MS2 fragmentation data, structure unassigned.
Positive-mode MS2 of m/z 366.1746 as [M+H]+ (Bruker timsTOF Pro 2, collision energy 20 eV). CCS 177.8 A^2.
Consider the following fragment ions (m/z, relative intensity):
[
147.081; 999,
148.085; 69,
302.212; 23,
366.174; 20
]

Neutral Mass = 365.1661
Formula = C19H27NO4S
Rdbe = 7
Smiles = CCOC1CC2(CCN(S(=O)(=O)CCc3ccc4c(c3)CCO4)C2)C1
